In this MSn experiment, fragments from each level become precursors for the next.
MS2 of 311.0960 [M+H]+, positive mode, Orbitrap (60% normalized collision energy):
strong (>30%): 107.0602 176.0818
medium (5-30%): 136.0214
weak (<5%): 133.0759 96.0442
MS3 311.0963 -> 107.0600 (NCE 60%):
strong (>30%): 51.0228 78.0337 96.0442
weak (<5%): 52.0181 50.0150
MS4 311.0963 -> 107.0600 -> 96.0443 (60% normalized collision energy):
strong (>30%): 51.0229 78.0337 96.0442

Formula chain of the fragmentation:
C16H15N4OS+ -(C10H8N2OS)-> C6H7N2+
Which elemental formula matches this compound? C16H14N4OS. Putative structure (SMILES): O=C(NC1CN(c2ccccn2)C1)c1nc2ccccc2s1. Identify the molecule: N-[1-(pyridin-2-yl)azetidin-3-yl]-1,3-benzothiazole-2-carboxamide.
